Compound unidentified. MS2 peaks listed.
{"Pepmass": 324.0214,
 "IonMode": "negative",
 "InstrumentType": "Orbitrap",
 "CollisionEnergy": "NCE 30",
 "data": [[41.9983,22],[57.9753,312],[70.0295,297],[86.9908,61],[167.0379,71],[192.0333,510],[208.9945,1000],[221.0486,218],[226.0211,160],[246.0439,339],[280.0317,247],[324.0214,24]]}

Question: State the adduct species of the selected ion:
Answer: [M-H]-
Question: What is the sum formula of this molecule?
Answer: C13H12ClN3O3S
Question: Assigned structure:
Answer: CC(=NNC1=NC(=O)C(CC(=O)O)S1)c1ccc(Cl)cc1
